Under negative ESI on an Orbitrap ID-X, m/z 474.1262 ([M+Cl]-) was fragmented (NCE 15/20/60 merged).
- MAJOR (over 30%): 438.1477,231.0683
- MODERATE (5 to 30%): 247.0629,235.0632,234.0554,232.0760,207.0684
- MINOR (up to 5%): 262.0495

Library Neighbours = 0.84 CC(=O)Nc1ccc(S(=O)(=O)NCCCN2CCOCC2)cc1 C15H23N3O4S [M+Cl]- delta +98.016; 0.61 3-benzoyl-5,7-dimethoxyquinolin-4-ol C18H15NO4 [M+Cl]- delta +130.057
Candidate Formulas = C12H30N3O12P (+0.2 ppm), C23H25N3O4S (+0.5 ppm), C19H28ClF2NO6 (-1.2 ppm), C13H26FN9O3S2 (-3.7 ppm); 100 CHNOPSFCl formulas within 5 ppm
Formula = C23H25N3O4S
Fragments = 438.1477 C23H24N3O4S-
Smiles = O=c1[nH]c2c(c3ccccc13)Cc1cc(S(=O)(=O)NCCCN3CCOCC3)ccc1-2
